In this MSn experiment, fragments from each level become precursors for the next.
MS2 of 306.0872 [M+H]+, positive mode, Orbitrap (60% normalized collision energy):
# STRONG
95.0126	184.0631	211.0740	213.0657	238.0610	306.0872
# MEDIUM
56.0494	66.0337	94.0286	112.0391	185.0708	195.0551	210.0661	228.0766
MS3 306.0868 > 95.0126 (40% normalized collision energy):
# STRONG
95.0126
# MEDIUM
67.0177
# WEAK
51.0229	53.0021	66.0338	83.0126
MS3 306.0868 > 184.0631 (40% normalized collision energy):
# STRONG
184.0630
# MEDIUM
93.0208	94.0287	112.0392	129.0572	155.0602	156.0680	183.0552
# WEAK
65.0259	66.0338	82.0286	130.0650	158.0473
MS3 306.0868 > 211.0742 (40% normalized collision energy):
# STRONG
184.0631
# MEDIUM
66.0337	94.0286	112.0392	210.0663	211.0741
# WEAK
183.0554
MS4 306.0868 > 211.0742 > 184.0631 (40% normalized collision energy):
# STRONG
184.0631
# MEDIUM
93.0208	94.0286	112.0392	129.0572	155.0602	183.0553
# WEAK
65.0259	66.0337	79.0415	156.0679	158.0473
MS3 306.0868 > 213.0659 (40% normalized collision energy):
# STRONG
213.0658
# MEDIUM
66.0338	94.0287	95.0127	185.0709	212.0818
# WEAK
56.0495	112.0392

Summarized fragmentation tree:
C17H12N3O3+ -(C12H9N3O)-> C5H3O2+
Question: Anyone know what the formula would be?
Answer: C17H11N3O3
Question: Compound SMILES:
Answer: c1ccoc1C(=O)Nc1cccc(-c2nc3ncccc3o2)c1
Question: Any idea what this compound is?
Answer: N-[3-([1,3]oxazolo[4,5-b]pyridin-2-yl)phenyl]furan-2-carboxamide
